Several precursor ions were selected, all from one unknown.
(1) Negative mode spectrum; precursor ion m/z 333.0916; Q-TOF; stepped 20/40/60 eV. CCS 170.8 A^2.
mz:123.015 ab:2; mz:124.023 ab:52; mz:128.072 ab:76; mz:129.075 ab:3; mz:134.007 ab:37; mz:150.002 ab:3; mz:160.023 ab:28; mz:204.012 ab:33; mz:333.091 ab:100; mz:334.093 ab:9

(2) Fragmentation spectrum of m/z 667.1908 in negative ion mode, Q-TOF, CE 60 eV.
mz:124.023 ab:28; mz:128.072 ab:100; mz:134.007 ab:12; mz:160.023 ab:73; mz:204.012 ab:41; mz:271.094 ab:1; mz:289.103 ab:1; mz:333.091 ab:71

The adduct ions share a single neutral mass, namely 334.0989 from 333.0916 as [M-H]-, 334.0990 from 667.1908 as [2M-H]-.
Chemical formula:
C16H18N2O4S
For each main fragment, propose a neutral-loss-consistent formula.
from the [2M-H]- precursor, 204.012 C10H6NO2S-, 160.023 C9H6NS-, 134.007 C7H4NS-, 128.072 C6H10NO2-, 124.023 C6H6NS-
Structure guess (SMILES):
CC1(C(=O)O)CCN(C(=O)CC2Sc3ccccc3NC2=O)C1
